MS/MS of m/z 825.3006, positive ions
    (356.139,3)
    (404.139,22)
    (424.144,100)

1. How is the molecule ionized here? [2M+Na]+
2. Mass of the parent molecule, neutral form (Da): 401.1551
3. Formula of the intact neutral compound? C21H21F2N3O3
4. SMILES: O(c1ccc(CN(C)C(=O)CCNC(=O)c2c[nH]c3ccccc23)cc1)C(F)F
5. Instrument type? Bruker timsTOF Pro 2
6. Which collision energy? 60 eV
7. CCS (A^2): 267.0
